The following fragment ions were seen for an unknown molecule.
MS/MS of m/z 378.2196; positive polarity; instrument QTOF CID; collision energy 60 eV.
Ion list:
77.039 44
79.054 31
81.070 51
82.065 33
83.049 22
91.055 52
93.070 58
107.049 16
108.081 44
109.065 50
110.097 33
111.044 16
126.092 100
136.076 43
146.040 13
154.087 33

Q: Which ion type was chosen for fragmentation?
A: [M+H]+
Q: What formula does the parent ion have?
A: C20H29FN3O3+
Q: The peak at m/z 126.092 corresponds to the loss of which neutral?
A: C13H17FN2O2
Q: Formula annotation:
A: C20H28FN3O3
Q: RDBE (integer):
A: 8
Q: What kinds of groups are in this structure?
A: alcohol, tertiary amine, urea, benzene ring, morpholine, pyrrolidine, aryl fluoride
Q: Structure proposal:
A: C1CN(C(=O)NCC(c2ccc(F)cc2)N2CCOCC2)C2C(O)CCC12
